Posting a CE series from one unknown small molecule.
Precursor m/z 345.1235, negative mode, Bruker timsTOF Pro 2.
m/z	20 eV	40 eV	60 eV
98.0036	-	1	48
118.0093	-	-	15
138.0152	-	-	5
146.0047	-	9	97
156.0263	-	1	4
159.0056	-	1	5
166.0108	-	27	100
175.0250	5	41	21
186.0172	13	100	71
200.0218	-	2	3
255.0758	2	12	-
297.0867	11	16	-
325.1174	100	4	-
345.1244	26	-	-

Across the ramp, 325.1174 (C16H16F3N2O2-) is the base peak at the low end and 166.0108 (C8H2F2NO-) at the high end.
Question: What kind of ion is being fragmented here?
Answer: [M-H]-
Question: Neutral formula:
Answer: C16H18F4N2O2
Question: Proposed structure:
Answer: CC(C)C(=O)N1CCCC1C(=O)Nc1cc(C(F)(F)F)ccc1F
